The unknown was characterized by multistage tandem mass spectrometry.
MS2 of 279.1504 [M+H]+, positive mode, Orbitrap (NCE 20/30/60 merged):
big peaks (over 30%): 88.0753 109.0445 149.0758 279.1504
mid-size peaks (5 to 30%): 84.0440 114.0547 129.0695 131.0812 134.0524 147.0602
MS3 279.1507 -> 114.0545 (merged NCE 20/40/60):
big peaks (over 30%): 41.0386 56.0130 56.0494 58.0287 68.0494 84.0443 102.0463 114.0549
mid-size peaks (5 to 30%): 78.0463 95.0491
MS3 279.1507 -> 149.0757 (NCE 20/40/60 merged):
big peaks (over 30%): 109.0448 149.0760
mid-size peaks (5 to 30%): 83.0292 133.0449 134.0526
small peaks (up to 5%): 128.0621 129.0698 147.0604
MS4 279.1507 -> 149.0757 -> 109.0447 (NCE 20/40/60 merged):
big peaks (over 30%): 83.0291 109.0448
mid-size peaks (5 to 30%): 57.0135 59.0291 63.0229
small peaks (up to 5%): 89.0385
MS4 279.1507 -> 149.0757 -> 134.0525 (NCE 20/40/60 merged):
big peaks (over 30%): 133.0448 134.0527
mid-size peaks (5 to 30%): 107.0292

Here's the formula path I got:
C15H20FN2O2+ -(C10H12FN)-> C5H8NO2+
C15H20FN2O2+ -(C5H10N2O2)-> C10H10F+ -(C3H4)-> C7H6F+
C15H20FN2O2+ -(C5H10N2O2)-> C10H10F+ -(CH3)-> C9H7F+
Question: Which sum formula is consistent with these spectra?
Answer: C15H19FN2O2
Question: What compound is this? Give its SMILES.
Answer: O=C(NC1CC(c2ccccc2F)C1)N1CC(CO)C1
